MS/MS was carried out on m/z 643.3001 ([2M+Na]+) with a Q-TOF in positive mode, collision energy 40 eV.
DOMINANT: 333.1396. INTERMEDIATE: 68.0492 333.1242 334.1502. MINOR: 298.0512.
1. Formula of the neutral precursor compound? C16H18N6O
2. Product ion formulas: 68.0492 C4H6N+
3. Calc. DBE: 11
4. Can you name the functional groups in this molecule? tertiary amine; pyridine; pyrazole
5. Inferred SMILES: o1nc(-c2cccnc2)nc1CN1CC(n2nc(C)cc2C)C1
